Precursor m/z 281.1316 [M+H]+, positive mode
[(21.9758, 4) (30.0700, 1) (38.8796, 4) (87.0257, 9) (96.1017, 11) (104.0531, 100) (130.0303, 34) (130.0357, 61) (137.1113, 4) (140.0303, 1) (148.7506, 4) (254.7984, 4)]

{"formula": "C14H20N2O2S", "rdbe": "6", "groups": "urea, thioether, benzene ring", "smiles": "Cc1ccccc1OCCNC(=O)N1CCSCC1", "instrument": "Bruker timsTOF Pro 2", "collision_energy": "40 eV", "ccs": "162.7"}
